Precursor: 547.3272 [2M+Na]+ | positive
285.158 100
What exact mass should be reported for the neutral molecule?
262.1681
Composition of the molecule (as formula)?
C15H22N2O2
Label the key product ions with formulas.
285.158 C15H22N2NaO2+
Which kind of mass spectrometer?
Bruker timsTOF Pro 2
Energy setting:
20 eV
CCS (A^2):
236.2
